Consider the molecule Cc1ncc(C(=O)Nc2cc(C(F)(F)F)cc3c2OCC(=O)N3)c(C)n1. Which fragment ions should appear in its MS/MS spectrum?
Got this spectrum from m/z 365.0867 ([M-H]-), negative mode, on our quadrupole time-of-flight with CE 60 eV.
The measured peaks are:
MEDIUM (5-30%) at m/z 153.0269 [C7H3F2N2-] 156.0265 [C7H4F2NO-] 161.0182 181.0222 [C8H3F2N2O-] 201.0280 [C8H4F3N2O-] 208.0516 216.0152 [C8H3F3N2O2-] 235.0634.
TALL (>30%) at m/z 107.0617 [C6H7N2-] 162.0177 189.0285 [C7H4F3N2O-] 229.0235 [C9H4F3N2O2-].
CCS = 180.8
